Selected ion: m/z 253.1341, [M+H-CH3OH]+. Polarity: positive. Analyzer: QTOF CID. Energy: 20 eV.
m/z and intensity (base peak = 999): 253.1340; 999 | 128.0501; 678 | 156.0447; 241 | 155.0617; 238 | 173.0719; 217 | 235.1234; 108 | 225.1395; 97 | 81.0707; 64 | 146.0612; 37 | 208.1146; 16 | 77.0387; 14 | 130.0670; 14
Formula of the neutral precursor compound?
C17H20N2O2
Assigned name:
N-[1-(1-methoxycyclobutyl)ethyl]isoquinoline-1-carboxamide
Putative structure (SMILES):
CC(NC(=O)c1nccc2ccccc12)C1(OC)CCC1
